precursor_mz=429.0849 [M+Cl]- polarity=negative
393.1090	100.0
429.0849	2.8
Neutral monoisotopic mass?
394.1163
Candidate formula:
C19H20F2N2O3S
Losses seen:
ClH (hydrogen chloride) to 393.1090
Unsaturation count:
10
Which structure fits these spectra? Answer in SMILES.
NS(=O)(=O)c1cc(C(=O)N2CCCCC2Cc2ccc(F)cc2)ccc1F
Instrument:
Orbitrap ID-X
Energy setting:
NCE 15
